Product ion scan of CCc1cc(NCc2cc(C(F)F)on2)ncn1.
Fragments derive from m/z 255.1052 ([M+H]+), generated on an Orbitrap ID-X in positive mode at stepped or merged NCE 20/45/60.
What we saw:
TALL (> 30 %)	136.086 [C7H10N3+] / 255.105 [C11H13F2N4O+]
MEDIUM (5–30 %)	54.034 [C3H4N+] / 107.060 [C6H7N2+] / 108.068 [C6H8N2+] / 121.063 [C6H7N3+] / 137.094 [C7H11N3+]
SHORT (≤ 5 %)	56.049 [C3H6N+] / 94.052 [C5H6N2+] / 104.030 [C4H4F2N+] / 109.063 [C5H7N3+] / 109.076 [C6H9N2+] / 122.071 [C6H8N3+] / 124.086 [C6H10N3+] / 150.036
